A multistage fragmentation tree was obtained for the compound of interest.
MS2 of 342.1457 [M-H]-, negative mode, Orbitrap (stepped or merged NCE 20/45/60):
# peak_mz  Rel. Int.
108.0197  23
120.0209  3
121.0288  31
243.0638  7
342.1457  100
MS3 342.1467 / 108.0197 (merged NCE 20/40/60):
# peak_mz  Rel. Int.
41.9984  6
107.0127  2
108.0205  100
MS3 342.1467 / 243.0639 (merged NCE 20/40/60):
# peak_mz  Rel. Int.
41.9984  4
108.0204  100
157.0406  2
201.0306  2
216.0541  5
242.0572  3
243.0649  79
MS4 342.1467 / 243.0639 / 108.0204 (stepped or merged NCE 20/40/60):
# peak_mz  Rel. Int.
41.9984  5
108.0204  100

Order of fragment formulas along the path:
C18H20N3O4-, minus C14H18O3 gives C4H2N3O-
C18H20N3O4-, minus C6H11O gives C12H9N3O3-, minus C8H7O2 gives C4H2N3O-
Question: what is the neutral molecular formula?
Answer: C18H21N3O4
Question: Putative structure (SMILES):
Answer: c1nn(CC2CCCCO2)cc1NC(=O)c1ccc(C(=O)OC)cc1
